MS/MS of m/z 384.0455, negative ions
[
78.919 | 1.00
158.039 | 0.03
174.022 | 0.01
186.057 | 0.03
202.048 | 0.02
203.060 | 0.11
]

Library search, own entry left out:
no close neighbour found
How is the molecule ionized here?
[M-H]-
Monoisotopic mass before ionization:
385.0525
What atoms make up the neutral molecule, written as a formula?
C16H20BrNO5
Assigned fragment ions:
203.060 C11H9NO3-; 78.919 Br-
What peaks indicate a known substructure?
78.919 = bromide
Structure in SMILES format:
CCCOc1c(Br)cc(C(=O)N2CCCC2C(=O)O)cc1OC
Which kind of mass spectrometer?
Bruker timsTOF Pro 2
CE:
60 eV
Collision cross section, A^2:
183.4
